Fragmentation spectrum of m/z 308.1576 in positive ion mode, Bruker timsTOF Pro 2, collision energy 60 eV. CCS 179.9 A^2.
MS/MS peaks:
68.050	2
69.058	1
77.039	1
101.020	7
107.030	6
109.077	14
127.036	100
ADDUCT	[M+H]+
FORMULA	C16H19F2N3O
GROUPS	amide; benzene ring; pyrazole; aryl fluoride
SMILES	C(CC)(NC(=O)Cc1c(C)n[nH]c1C)c1cc(F)ccc1F
NAME	N-[1-(2,5-difluorophenyl)propyl]-2-(3,5-dimethyl-1H-pyrazol-4-yl)acetamide
